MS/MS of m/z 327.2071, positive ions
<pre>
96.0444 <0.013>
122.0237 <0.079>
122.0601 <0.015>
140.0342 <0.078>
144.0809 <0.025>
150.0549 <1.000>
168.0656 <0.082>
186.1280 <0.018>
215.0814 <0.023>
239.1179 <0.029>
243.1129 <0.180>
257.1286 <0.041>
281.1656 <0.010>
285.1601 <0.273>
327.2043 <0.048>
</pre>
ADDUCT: [M+H]+
FORMULA: C20H26N2O2
PRECURSOR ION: C20H27N2O2+
FRAGMENTS: 285.1601 C17H21N2O2+; 257.1286 C15H17N2O2+; 243.1129 C14H15N2O2+; 150.0549 C8H8NO2+; 122.0237 C6H4NO2+
SMILES: C(C)Oc1ncccc1C(=O)Nc1c(C(C)C)cccc1C(C)C
NAME: N-(2,6-diisopropylphenyl)-2-ethoxynicotinamide
INSTRUMENT: Orbitrap ID-X
COLLISION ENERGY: 30% (normalized)
